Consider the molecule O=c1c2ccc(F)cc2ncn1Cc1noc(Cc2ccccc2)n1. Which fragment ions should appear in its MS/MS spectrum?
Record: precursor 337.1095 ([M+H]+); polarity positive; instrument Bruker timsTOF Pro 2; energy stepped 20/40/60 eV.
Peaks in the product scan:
m/z       rel. int.
91.0547   0.25
103.0548  0.06
130.0656  0.14
138.0352  0.02
147.0358  0.07
148.0201  0.03
150.0357  0.10
163.0309  0.09
165.0465  0.10
177.0464  0.02
178.0540  0.03
192.0576  0.16
204.0574  0.10
219.0683  0.09
337.1104  1.00
Collision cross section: 179.6
